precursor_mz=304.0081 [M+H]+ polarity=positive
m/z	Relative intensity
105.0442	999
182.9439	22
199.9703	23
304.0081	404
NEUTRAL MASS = 303.0007
FORMULA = C13H10BrN3O
SMILES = O=C(NN=Cc1ccncc1)c1ccccc1Br
INSTRUMENT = Orbitrap ID-X
COLLISION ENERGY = NCE 20%
